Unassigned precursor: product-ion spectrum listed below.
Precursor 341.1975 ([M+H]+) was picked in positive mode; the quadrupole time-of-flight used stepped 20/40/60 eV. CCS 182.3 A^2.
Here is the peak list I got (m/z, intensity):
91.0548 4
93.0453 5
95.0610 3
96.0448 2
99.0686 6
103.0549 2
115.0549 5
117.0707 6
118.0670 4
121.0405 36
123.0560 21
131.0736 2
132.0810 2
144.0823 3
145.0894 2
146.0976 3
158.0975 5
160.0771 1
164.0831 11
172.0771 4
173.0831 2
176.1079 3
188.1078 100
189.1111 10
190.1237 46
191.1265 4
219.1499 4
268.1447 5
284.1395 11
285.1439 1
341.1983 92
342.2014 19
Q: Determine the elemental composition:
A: C19H24N4O2
Q: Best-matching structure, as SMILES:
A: C1(c2ccccc2)C(CN(C)C(=O)c2ccnnc2C)OCCN1C
